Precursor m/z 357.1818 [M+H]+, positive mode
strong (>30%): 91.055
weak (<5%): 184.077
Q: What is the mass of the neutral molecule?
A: 356.1736
Q: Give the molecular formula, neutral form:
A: C20H24N2O4
Q: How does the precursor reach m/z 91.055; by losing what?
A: C13H18N2O4
Q: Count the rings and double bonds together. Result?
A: 10
Q: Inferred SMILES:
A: O=C(NCC1(CO)CCOCC1)c1ccnc(OCc2ccccc2)c1
Q: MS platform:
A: Bruker timsTOF Pro 2
Q: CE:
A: 40 eV
Q: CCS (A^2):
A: 192.2
